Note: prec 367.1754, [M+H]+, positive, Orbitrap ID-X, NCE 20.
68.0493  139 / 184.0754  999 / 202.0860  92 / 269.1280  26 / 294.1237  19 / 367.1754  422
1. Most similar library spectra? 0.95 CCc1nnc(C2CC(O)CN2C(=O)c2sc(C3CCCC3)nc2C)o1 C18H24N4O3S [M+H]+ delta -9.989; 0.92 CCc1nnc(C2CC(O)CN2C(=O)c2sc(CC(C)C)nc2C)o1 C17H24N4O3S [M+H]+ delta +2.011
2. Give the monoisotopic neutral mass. 366.1692
3. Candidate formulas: C20H22N4O3 (-2.9 ppm), C18H21F3N4O (+3.8 ppm), C14H26F4O6 (+4.3 ppm), C16H18N10O (+4.4 ppm); 36 CHNOPSFCl formulas within 5 ppm
4. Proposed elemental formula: C20H22N4O3
5. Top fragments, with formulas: 184.0754 C12H10NO+, 68.0493 C4H6N+
6. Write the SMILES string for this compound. CCc1nnc(C2CC(O)CN2C(=O)c2cc3ccc(C)cc3nc2C)o1
